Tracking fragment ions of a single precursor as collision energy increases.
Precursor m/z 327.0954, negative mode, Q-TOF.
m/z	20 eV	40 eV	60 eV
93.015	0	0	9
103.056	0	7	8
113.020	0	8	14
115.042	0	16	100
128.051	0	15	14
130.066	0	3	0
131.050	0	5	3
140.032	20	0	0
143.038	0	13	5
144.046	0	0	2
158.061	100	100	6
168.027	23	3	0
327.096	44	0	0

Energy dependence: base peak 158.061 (C10H8NO-) at low CE -> 115.042 (C8H5N-) at high CE.
Adduct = [M-H]-
Fragments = 168.027 C8H4F2NO-, 158.061 C10H8NO-, 143.038 C9H5NO-, 140.032 C7H4F2N-, 128.051 C9H6N-, 115.042 C8H5N-, 113.020 C6H3F2-
Formula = C18H14F2N2O2
Smiles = Cn1c(C(=O)NCc2ccc(F)c(F)c2)cc2ccccc2c1=O
